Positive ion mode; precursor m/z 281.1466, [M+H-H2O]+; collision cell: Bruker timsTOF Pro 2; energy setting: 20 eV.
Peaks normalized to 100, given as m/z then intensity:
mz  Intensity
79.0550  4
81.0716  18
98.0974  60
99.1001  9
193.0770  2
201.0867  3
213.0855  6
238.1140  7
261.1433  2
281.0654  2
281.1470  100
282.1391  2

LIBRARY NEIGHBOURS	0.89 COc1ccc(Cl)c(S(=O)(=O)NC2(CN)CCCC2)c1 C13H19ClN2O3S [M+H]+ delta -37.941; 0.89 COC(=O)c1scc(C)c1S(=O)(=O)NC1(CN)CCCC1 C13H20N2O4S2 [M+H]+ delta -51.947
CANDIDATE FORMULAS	C15H20F2N2O2 (+2.0 ppm), C15H23FN2OS (-5.4 ppm), C12H27ClN2O2S (+5.7 ppm), C11H27N2O3PS (+6.3 ppm), C17H27ClS (-7.8 ppm); 24 CHNOPSFCl formulas within 10 ppm
FORMULA	C15H20F2N2O2
FRAGMENTS	213.0855 C10H11F2N2O+; 98.0974 C6H12N+; 81.0716 C6H9+
SMILES	O=C(NCc1ccc(C(F)F)cc1)NCC1CCC(O)C1
